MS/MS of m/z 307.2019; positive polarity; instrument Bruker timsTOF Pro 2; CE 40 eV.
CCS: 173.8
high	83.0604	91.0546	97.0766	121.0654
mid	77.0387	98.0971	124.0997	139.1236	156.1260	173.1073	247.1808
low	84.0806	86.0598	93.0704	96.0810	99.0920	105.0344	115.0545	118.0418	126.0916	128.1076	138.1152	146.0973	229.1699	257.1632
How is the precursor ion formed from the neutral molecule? [M+H]+. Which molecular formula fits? C17H26N2O3. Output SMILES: COC(C(=O)N1CCN(CC(C)(C)O)CC1)c1ccccc1. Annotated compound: 1-[4-(2-hydroxy-2-methylpropyl)piperazin-1-yl]-2-methoxy-2-phenylethan-1-one.
